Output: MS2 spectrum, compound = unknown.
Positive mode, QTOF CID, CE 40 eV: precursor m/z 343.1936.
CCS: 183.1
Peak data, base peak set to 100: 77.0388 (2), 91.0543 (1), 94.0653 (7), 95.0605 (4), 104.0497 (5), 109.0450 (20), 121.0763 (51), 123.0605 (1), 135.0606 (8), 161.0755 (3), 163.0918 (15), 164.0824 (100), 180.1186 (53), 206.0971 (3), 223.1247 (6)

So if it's [M+H]+, the molecule itself is 343.1936 - 1.0073 = 342.1863 Da.
formula_candidates=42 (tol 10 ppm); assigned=C19H23FN4O; error=+2.1 ppm; rdbe=10
Which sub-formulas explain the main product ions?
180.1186 C11H15FN+, loss of C8H9N3O
164.0824 C8H10N3O+, loss of C11H14FN
163.0918 C11H12F+, loss of C8H12N4O
135.0606 C9H8F+, loss of C10H16N4O
121.0763 C7H9N2+, loss of C12H15FN2O
109.0450 C7H6F+, loss of C12H18N4O; fluorobenzyl
94.0653 C6H8N+, loss of C13H16FN3O
Putative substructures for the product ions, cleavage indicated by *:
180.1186 *N1CCC(Cc2ccc(F)cc2)C1
164.0824 *C(=O)NC1CCc2[nH]cnc2C1
163.0918 *CCC(C*)Cc1ccc(F)cc1
121.0763 *C1CCc2[nH]cnc2C1
We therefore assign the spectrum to O=C(NC1CCc2[nH]cnc2C1)N1CCC(Cc2ccc(F)cc2)C1, a compound of formula C19H23FN4O.
